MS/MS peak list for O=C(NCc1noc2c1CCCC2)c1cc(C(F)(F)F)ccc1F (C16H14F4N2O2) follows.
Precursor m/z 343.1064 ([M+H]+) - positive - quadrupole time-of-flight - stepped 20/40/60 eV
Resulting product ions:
peak,Product m/z,Abund %
1,79.054,2.2
2,136.076,6.5
3,163.017,28.9
4,191.012,100.0
5,220.039,8.1
6,325.096,3.1
7,343.107,23.4
